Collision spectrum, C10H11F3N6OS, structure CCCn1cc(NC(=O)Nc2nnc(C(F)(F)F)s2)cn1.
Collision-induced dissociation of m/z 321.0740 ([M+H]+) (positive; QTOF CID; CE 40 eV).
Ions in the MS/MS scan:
Tall (> 30 %): [110.0354 [C4H4N3O+], 152.0822 [C7H10N3O+]]
Medium (5–30 %): [84.0563 [C3H6N3+], 109.0765 [C6H9N2+], 126.1031 [C6H12N3+], 169.9999 [C3H3F3N3S+]]
Short (≤ 5 %): [82.0407, 82.0657, 99.0922, 195.9790 [C4HF3N3OS+]]
Ion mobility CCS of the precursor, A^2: 173.5
